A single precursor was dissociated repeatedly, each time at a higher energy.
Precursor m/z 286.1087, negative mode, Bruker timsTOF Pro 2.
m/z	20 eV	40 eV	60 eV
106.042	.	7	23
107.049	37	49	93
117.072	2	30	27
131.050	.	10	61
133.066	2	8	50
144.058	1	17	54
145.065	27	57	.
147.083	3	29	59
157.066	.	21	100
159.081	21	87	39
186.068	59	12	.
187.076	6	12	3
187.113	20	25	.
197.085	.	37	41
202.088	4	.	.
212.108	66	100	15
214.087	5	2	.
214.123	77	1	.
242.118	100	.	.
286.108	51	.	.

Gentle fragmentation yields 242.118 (C15H16NO2-) as the main ion, while stronger fragmentation makes 157.066 (C11H9O-) the main ion.
{"adduct": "[M-H]-", "formula": "C16H17NO4", "smiles": "Cc1c(C(=O)N(CC(=O)O)C2CC2)oc2c(C)cccc12"}
